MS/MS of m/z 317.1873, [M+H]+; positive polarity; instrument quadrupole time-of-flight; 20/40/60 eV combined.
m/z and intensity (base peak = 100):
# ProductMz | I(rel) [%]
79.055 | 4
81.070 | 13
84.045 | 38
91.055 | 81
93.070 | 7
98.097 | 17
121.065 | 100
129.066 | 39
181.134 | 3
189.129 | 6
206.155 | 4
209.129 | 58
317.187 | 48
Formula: C18H24N2O3
Name: N-{[1-(2-methoxyphenyl)cyclopentyl]methyl}-5-oxopyrrolidine-2-carboxamide
Smiles: COc1ccccc1C1(CNC(=O)C2CCC(=O)N2)CCCC1
